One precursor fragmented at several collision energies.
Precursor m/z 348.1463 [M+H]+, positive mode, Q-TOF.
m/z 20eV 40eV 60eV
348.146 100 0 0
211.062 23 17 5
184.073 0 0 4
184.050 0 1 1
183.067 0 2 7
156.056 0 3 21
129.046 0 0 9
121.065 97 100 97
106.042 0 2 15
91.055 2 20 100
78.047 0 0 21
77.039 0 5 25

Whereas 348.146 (C19H18N5O2+) is the most intense fragment under gentle conditions, 91.055 (C7H7+) prevails under harsh ones.
Q: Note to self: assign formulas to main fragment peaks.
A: 211.062 C11H7N4O+; 156.056 C9H6N3+; 121.065 C8H9O+; 91.055 C7H7+; 78.047 C6H6+; 77.039 C6H5+
Q: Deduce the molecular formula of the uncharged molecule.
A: C19H17N5O2
Q: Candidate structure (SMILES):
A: COc1cccc(CNC(=O)c2ccc(-n3ncc(C#N)c3N)cc2)c1
